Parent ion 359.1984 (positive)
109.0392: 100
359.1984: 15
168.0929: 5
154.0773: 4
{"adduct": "[M+H]+", "neutral_mass": "358.1917", "candidate_formulas": "C19H31ClO4 (+0.1 ppm), C11H31N6O3PS (-1.3 ppm), C18H23FN6O (-1.7 ppm), C15H32FO6P (-2.6 ppm), C13H32ClN4O3P (+3.0 ppm); 29 CHNOPSFCl formulas within 5 ppm", "formula": "C18H23FN6O", "smiles": "CCc1ncnc(N2CCC3CN(C(=O)c4ccnn4C)CC3C2)c1F", "instrument": "Orbitrap ID-X", "collision_energy": "NCE 45"}
